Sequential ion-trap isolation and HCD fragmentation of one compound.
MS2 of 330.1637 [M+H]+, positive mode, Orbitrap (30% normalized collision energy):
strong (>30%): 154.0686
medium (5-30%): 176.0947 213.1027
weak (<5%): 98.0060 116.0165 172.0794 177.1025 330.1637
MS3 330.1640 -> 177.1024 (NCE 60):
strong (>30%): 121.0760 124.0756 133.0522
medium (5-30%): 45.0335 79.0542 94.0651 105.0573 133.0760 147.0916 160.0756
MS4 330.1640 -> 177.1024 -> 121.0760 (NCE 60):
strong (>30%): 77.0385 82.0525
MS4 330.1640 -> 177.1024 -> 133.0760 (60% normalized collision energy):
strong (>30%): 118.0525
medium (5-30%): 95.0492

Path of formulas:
C18H24N3OS+ -(C8H11NS)-> C10H13N2O+ -(C3H4O)-> C7H9N2+
C18H24N3OS+ -(C8H11NS)-> C10H13N2O+ -(C2H4O)-> C8H9N2+
- Elemental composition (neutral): C18H23N3OS
- Identify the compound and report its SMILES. c1(CNc2ccc3c(c2)CCCC(=O)N3)csc(C(C)(C)C)n1
